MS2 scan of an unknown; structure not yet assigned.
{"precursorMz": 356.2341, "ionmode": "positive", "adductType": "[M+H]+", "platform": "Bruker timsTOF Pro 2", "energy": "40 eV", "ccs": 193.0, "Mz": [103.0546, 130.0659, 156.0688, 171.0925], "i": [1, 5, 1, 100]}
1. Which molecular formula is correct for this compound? C21H29N3O2
2. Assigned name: 2-({[(3-methyl-1-phenyl-1H-pyrazol-4-yl)methyl]amino}methyl)-8-oxaspiro[4.5]decan-1-ol
3. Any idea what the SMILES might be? Cc1nn(-c2ccccc2)cc1CNCC1CCC2(CCOCC2)C1O
